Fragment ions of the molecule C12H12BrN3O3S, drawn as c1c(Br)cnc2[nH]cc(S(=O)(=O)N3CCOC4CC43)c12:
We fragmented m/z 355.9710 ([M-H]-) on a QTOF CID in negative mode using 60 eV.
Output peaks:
[
"78.9182","72" (Br-)
"114.0216","5"
"115.0292","4" (C7H3N2-)
"192.9418","5" (C7H2BrN2-)
"193.9481","100"
"209.9450","4"
]
Ion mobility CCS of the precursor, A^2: 173.2
